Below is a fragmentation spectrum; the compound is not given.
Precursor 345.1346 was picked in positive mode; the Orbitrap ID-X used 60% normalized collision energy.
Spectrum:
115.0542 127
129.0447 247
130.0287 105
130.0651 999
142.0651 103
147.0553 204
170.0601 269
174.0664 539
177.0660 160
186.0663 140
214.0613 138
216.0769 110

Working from [M+H]+: M = 345.1346 - 1.0073 = 344.1273 Da.
5 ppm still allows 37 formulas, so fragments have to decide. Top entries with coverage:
C20H16N4O2 0.0 ppm, 100%
C11H18FN8O2P -0.3 ppm, 100%
C10H14F2N10O2 +1.2 ppm, 100%
C17H17FN4O3 -3.3 ppm, 100%
Candidate C20H16N4O2 preferred (0.0 ppm, RDBE 15); candidates such as C10H14F2N10O2 achieve the same coverage only with more heteroatom kinds.
Product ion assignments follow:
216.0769 C11H10N3O2+, loss of C9H7N
214.0613 C11H8N3O2+, loss of C9H9N
186.0663 C10H8N3O+, loss of C10H9NO
174.0664 C9H8N3O+, loss of C11H9NO
170.0601 C11H8NO+, loss of C9H9N3O
147.0553 C8H7N2O+, loss of C12H10N2O
130.0651 C9H8N+, loss of C11H9N3O2; indolylmethyl (quinolinium)
129.0447 C8H5N2+, loss of C12H12N2O2
115.0542 C9H7+, loss of C11H10N4O2
What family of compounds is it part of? Organoheterocyclic compounds > Diazanaphthalenes > Benzodiazines
Annotated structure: Glyantrypine (C20H16N4O2), O=C1NCc2nc3ccccc3c(=O)n2C1Cc1c[nH]c2ccccc12
